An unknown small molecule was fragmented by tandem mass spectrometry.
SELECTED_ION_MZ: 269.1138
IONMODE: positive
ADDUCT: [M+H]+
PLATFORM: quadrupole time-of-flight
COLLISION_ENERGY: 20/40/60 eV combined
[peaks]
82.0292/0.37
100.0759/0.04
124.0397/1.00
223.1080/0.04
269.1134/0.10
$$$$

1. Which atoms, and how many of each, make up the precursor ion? C12H17N2O5+
2. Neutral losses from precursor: CH2O2 (formic acid (or H2O + CO)) to 223.1080
3. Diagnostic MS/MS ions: 100.0759 = methylene-morpholinium
4. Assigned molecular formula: C12H16N2O5
5. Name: rac-(2R,6R)-4-(3,5-dimethyl-1,2-oxazole-4-carbonyl)-6-methylmorpholine-2-carboxylic acid
6. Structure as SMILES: Cc1noc(C)c1C(=O)N1CC(C)OC(C(=O)O)C1
